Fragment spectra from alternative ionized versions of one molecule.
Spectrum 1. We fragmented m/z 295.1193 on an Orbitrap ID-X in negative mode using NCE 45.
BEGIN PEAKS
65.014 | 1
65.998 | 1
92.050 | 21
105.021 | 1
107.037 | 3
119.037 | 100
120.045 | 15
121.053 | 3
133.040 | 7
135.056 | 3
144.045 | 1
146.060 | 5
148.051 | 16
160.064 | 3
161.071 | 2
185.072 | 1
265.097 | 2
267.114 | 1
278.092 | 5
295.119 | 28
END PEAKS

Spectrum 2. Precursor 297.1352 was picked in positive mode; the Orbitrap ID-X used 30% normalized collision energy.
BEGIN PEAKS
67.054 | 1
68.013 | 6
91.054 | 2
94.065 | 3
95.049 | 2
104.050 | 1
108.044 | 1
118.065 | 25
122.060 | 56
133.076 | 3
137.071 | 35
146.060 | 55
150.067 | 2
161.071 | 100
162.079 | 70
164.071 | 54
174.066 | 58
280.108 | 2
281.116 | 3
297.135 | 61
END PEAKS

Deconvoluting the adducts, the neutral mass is 296.1266 from 295.1193 as [M-H]-; 296.1279 from 297.1352 as [M+H]+.
{"formula": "C16H16N4O2", "fragments": "from the [M+H]+ precursor, 174.066 C9H8N3O+; 162.079 C9H10N2O+; 161.071 C9H9N2O+; 146.060 C9H8NO+; 122.060 C7H8NO+", "smiles": "c12cc(N=Nc3cc(C)c(O)cc3N)ccc1NC(=O)CC2"}
